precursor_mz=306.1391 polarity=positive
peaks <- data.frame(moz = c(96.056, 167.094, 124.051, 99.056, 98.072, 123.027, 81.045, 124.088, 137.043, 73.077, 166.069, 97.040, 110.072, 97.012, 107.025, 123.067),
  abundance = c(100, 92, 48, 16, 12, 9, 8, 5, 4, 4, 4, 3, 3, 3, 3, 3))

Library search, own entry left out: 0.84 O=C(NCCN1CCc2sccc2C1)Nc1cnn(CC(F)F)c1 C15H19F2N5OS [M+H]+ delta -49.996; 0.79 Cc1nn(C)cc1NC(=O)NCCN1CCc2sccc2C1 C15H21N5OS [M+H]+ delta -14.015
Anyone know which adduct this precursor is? [M+H]+
What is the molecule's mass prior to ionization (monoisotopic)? 305.1310
Neutral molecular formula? C14H19N5OS
2D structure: Cn1cc(NC(=O)NCCN2CCc3sccc3C2)cn1
Instrument: Bruker timsTOF Pro 2
Collision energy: 60 eV
Collision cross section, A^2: 176.2
